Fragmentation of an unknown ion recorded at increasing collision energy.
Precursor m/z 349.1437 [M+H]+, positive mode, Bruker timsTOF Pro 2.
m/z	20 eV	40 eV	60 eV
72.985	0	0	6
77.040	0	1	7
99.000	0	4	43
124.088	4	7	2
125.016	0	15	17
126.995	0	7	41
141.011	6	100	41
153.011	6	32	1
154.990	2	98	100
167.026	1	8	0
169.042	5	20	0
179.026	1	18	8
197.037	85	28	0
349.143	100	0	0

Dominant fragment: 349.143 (C17H22ClN4O2+) at low energy, 154.990 (C7H4ClO2+) at high energy.
1. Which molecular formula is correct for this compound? C17H21ClN4O2
2. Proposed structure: CCCOc1ccc(Cl)cc1C(=O)N1CC(n2nc(C)nc2C)C1
3. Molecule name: 1-[1-(5-chloro-2-propoxybenzoyl)azetidin-3-yl]-3,5-dimethyl-1H-1,2,4-triazole
